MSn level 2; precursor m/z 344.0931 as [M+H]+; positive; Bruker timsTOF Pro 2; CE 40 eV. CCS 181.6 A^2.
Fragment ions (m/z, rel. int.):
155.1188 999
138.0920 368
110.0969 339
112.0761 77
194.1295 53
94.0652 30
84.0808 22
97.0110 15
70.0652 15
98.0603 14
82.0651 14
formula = C15H19Cl2N3O2
groups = amide, tertiary amine, benzene ring, piperidine, aryl chloride
smiles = CC(C(=O)Nc1cc(Cl)ccc1Cl)N1CCCC(C(N)=O)C1
name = 1-{1-[(2,5-dichlorophenyl)carbamoyl]ethyl}piperidine-3-carboxamide
